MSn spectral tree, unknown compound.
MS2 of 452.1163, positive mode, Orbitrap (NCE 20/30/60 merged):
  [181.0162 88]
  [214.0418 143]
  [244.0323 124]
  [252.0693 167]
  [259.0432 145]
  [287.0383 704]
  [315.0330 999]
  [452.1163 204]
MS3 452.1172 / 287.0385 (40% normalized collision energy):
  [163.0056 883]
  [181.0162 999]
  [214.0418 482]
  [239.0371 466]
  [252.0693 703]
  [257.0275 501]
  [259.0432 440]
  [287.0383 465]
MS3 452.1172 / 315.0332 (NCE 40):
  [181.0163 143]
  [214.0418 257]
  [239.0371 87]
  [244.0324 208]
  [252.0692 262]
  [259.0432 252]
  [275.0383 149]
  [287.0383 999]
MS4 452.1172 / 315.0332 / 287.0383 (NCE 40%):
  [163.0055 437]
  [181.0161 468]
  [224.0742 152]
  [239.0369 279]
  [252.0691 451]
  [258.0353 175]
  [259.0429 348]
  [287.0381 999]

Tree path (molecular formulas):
C24H20ClFN3O3+, minus C9H11NO2 gives C15H9ClFN2O+
C24H20ClFN3O3+, minus C8H11NO gives C16H9ClFN2O2+, minus CO gives C15H9ClFN2O+
- Give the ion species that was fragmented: [M+H]+
- Chemical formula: C24H19ClFN3O3
- Structure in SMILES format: CCOc1ccccc1NC(=O)Cn1c(=O)nc(-c2ccccc2F)c2cc(Cl)ccc21
